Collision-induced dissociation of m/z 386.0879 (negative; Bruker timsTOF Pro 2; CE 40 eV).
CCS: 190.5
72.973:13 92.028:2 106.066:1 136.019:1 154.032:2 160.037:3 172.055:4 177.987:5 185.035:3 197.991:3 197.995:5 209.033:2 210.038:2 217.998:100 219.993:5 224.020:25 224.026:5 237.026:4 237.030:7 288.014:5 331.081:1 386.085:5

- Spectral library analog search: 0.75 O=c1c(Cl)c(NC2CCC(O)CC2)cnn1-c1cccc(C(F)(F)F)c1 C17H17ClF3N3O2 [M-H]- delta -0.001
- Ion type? [M-H]-
- What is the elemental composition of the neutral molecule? C17H17ClF3N3O2
- What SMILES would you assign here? O=c1c(Cl)c(NCCC2CCCO2)cnn1-c1cccc(C(F)(F)F)c1
